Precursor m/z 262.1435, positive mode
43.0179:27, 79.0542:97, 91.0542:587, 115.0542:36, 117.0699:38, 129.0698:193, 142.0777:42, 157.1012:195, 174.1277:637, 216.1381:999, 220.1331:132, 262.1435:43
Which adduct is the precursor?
[M+H]+
What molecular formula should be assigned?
C15H19NO3
Peak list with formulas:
216.1381 C14H18NO+, 174.1277 C12H16N+, 157.1012 C12H13+, 129.0698 C10H9+, 91.0542 C7H7+
Compound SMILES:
CC(=O)NC1(C(=O)O)CCC(c2ccccc2)CC1
Instrument:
Orbitrap ID-X
Energy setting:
merged NCE 15/20/60
